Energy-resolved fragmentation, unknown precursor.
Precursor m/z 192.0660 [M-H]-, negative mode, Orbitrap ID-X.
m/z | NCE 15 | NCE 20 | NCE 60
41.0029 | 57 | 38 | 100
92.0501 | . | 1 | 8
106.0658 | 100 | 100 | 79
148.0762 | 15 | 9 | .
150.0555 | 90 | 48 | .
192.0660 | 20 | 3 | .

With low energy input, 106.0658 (C7H8N-) is the prominent product ion; with high energy input, 41.0029 (C2HO-) is.
What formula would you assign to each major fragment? 150.0555 C8H8NO2-, 148.0762 C9H10NO-, 106.0658 C7H8N-, 41.0029 C2HO-
What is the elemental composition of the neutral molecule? C10H11NO3
Molecular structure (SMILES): CC(=O)N(C)c1ccccc1C(=O)O
